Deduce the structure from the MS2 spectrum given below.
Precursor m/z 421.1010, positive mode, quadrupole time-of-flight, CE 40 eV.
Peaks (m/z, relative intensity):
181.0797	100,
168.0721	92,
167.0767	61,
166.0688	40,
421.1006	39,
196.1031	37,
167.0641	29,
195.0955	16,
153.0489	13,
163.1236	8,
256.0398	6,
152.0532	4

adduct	[M+H]+
formula	C18H20N4O4S2
smiles	CCc1nc2c(s1)C(N(C)S(=O)(=O)c1ccc3[nH]c(=O)[nH]c(=O)c3c1)CCC2
